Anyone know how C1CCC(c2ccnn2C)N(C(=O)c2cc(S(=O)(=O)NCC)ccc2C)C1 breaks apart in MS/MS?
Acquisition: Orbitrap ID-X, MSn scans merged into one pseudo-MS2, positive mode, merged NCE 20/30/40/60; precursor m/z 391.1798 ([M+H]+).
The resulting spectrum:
• 63.0229|64 [C5H3+]
• 65.0385|685 [C5H5+]
• 77.0385|73 [C6H5+]
• 79.0541|106
• 89.0385|408 [C7H5+]
• 90.0464|74 [C7H6+]
• 91.0542|1000 [C7H7+]
• 106.0651|121 [C7H8N+]
• 107.0490|58
• 119.0490|813 [C8H7O+]
• 134.0963|269 [C9H12N+]
• 135.0439|115
• 149.0232|96
• 149.1072|133 [C9H13N2+]
• 183.0110|402 [C8H7O3S+]
• 226.0532|747 [C10H12NO3S+]
